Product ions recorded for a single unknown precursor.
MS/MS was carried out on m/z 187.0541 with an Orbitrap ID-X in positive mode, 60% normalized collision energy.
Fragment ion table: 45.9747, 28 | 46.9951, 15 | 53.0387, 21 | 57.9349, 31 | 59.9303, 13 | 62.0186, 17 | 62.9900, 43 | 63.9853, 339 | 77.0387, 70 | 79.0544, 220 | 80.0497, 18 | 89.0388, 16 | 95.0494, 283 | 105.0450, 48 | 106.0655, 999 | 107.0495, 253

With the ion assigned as [M+H]+, the free molecule has mass 187.0541 - 1.0073 = 186.0468.
Accurate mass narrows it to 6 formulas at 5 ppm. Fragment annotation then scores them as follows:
C15H6 -0.7 ppm, 14%
C5H4F2N6 +1.5 ppm, 7%
C7H10N2O2S +2.8 ppm, 98%
C4H11FN2O3S -3.3 ppm, 18%
In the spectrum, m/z 79.0544 is attributed to C6H7+ from C7H10N2O2S, which C4H11FN2O3S cannot reproduce.
Given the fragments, C7H10N2O2S is the most plausible formula (+2.8 ppm; RDBE 4).
What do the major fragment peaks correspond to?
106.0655 C7H8N+, loss of H3NO2S
79.0544 C6H7+, loss of CH4N2O2S
77.0387 C6H5+, loss of CH6N2O2S; phenyl
63.9853 H2NOS+, loss of C7H9NO
Answer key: mafenide (C7H10N2O2S); SMILES S(N)(=O)(=O)c1ccc(CN)cc1
